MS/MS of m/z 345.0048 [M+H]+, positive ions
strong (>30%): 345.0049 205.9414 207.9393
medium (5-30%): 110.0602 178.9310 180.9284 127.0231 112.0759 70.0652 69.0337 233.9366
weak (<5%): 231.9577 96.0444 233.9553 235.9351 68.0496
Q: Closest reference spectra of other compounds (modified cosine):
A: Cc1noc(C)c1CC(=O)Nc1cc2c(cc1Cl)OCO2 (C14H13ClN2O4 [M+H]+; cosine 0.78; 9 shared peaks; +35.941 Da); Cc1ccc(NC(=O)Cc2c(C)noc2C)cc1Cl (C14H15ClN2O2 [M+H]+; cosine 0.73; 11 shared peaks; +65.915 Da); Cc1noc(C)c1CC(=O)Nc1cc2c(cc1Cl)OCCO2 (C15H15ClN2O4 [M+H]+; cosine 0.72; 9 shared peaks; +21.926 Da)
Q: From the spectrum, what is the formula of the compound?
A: C13H11BrF2N2O2
Q: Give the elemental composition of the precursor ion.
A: C13H12BrF2N2O2+
Q: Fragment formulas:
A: 205.9414 C6H3BrF2N+, 127.0231 C6H3F2N+, 110.0602 C6H8NO+
Q: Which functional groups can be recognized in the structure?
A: amide; benzene ring; aryl fluoride; aryl bromide
Q: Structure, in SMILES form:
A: Cc1noc(C)c1CC(=O)Nc1cc(Br)c(F)cc1F
Q: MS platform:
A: Bruker timsTOF Pro 2
Q: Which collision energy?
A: stepped 20/40/60 eV
Q: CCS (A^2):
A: 172.9
